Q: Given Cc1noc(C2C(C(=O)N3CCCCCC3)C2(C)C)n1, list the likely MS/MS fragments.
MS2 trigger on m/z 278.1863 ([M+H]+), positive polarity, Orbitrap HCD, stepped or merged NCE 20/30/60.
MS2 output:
# m/z|Relative|annotation
55.0540|0.08|C4H7+
67.0539|0.33|C5H7+
83.0237|0.57|C3H3N2O+
95.0489|0.20|C6H7O+
100.1119|0.57|C6H14N+
151.0865|0.18|C8H11N2O+
179.0816|0.76|C9H11N2O2+
278.1863|1.00|C15H24N3O2+
